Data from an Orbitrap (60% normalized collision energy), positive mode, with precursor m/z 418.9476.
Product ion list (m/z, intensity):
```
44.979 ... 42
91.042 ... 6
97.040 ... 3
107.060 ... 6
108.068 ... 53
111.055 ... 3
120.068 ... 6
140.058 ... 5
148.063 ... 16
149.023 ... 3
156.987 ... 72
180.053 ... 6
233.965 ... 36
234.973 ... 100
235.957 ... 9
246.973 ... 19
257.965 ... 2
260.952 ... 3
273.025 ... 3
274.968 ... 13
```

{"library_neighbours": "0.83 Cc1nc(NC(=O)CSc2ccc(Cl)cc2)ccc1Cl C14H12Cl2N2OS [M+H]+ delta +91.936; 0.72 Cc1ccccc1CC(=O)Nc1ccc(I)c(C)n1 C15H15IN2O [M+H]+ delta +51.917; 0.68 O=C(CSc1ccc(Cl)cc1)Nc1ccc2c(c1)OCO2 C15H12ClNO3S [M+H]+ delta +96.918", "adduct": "[M+H]+", "formula": "C14H12ClIN2OS", "precursor_ion": "C14H13ClIN2OS+", "smiles": "Cc1cc(I)cnc1NC(=O)CSc1ccc(Cl)cc1", "name": "2-[(4-chlorophenyl)sulfanyl]-N-(5-iodo-3-methyl-2-pyridinyl)acetamide"}
